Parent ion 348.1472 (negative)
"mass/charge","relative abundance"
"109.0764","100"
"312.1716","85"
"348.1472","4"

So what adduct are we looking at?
[M+Cl]-
Neutral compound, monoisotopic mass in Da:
313.1790
Which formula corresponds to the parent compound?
C18H23N3O2
Structural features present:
amide, ketone, benzene ring, pyrazole
Predicted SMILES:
CC(=O)c1ccc(NC(=O)C(C)Cn2nc(C)c(C)c2C)cc1
Instrument:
Orbitrap ID-X
CE:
stepped or merged NCE 15/20/60
